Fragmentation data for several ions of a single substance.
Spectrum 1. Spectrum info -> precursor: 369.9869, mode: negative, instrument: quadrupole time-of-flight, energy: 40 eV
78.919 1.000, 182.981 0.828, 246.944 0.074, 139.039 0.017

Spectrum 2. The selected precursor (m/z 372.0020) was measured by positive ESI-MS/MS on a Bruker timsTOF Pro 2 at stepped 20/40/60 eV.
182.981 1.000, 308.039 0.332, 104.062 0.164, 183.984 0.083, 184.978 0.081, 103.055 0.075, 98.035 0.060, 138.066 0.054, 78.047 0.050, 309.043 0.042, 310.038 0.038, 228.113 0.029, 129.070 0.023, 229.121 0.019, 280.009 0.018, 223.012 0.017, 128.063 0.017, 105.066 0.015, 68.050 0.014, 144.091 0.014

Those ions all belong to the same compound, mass 370.9942 from 369.9869 as [M-H]-, 370.9947 from 372.0020 as [M+H]+.
FORMULA	C13H14BrN3O3S
FRAGMENTS	from the [M+H]+ precursor, 182.981 C8H8Br+, 104.062 C8H8+, 103.055 C8H7+, 98.035 C3H4N3O+
SMILES	C=CCn1c(S(=O)(=O)Cc2ccc(Br)cc2C)n[nH]c1=O
NAME	3-[(4-bromo-2-methylphenyl)methanesulfonyl]-4-(prop-2-en-1-yl)-4,5-dihydro-1H-1,2,4-triazol-5-one
